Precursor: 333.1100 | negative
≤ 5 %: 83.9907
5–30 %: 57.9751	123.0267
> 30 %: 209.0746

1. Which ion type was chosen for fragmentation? [M-H]-
2. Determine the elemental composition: C17H22N2OS2
3. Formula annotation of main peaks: 209.0746 C10H13N2OS-, 123.0267 C7H7S-, 57.9751 CNS-
4. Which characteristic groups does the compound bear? lactam, thioether, benzene ring
5. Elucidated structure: c1ccccc1CSCC1NC(=S)N(C2CCCCC2)C1=O
6. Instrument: Orbitrap ID-X
7. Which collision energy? NCE 30
